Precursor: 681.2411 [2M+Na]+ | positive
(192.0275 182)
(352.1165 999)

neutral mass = 329.1263
formula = C18H19NO5
groups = carboxylic acid, amide, benzene ring, furan
smiles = Cc1cc(C(=O)NC2CCOc3c2ccc(C)c3C)oc1C(=O)O
instrument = Bruker timsTOF Pro 2
collision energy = 40 eV
ccs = 259.6
